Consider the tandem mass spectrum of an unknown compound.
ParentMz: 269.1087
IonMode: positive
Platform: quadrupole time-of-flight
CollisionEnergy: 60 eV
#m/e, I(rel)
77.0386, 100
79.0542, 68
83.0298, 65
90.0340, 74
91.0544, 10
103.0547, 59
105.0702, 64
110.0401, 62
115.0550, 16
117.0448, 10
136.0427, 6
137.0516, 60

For [M+H]+ the neutral molecule weighs 269.1087 - 1.0073 = 268.1014.
Within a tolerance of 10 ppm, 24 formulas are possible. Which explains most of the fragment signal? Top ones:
C16H13FN2O +0.9 ppm, 100%
C13H14F2N2O2 -3.4 ppm, 100%
C9H10F2N8 +6.6 ppm, 100%
C11H16N4O2S +7.6 ppm, 89%
C16H13FN2O and C9H10F2N8 tie on the fragments. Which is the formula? C16H13FN2O (+0.9 ppm, RDBE 11).
What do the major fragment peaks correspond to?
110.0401 C6H5FN+, loss of C10H9NO
105.0702 C8H9+, loss of C8H5FN2O
90.0340 C6H4N+, loss of C10H10FNO
79.0542 C6H7+, loss of C10H7FN2O
77.0386 C6H5+, loss of C10H9FN2O; phenyl
Which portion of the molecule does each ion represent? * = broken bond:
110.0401 *Nc1ccc(*)cc1F
79.0542 *c1ccccc1*
77.0386 *c1ccccc1*
Spectrum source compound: c1cc(C#N)cc(F)c1NC1c2ccccc2CC1O, C16H13FN2O.
